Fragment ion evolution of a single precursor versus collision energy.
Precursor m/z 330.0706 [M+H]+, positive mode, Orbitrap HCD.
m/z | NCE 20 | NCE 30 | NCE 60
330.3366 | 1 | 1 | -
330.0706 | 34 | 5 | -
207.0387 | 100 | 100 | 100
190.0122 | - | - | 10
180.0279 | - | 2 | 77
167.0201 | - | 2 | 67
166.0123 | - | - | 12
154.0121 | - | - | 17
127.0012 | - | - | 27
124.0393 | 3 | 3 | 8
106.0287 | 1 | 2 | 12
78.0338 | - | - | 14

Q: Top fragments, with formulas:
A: 207.0387 C10H8FN2S+; 190.0122 C10H5FNS+; 180.0279 C9H7FNS+; 166.0123 C8H5FNS+; 154.0121 C7H5FNS+; 106.0287 C6H4NO+; 78.0338 C5H4N+
Q: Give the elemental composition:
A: C16H12FN3O2S
Q: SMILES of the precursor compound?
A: O=C(OC1CN(c2nc3ccc(F)cc3s2)C1)c1cccnc1
